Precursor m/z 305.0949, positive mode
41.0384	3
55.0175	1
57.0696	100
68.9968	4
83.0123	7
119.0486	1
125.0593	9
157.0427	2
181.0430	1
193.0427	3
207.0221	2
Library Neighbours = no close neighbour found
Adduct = [M+H]+
Candidate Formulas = C12H20ClF3OS (+0.2 ppm), C15H16N2O3S (-1.8 ppm), C13H10F2N6O (-2.6 ppm), C15H13F5O (-3.4 ppm); 32 CHNOPSFCl formulas within 5 ppm
Formula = C15H16N2O3S
Fragments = 57.0696 C4H9+; 41.0384 C3H5+
Diagnostic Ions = 57.0696 = butyl cation
Rdbe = 9
Smiles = CCCCc1c(O)nc2sc3cc(OC)ccc3n2c1=O
Instrument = Orbitrap ID-X
Collision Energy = 60% (normalized)
